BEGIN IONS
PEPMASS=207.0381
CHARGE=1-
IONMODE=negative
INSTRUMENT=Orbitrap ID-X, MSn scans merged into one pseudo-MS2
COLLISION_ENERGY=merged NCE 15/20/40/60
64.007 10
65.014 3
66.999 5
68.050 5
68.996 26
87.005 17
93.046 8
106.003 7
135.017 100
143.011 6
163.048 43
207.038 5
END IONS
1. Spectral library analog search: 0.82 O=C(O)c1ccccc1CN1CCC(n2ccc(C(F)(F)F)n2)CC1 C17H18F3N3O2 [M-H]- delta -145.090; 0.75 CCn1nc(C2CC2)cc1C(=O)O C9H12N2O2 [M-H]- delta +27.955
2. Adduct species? [M-H]-
3. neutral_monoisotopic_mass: 208.0460
4. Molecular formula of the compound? C7H7F3N2O2
5. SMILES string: CCn1cc(C(=O)O)c(C(F)(F)F)n1
